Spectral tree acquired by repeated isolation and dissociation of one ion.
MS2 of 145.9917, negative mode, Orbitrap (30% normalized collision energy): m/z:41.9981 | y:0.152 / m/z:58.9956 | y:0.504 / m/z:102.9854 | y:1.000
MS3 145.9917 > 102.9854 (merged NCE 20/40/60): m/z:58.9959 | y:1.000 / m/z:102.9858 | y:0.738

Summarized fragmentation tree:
C4H4NO3S- -(CHNO)-> C3H3O2S-
Q: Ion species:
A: [M-H]-
Q: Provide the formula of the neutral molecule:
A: C4H5NO3S
Q: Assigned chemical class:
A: Carboxylic acids and derivatives / Amino acids, peptides, and analogues
Q: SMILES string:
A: O=C1NC(C(=O)O)CS1
Q: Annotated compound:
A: Procysteine
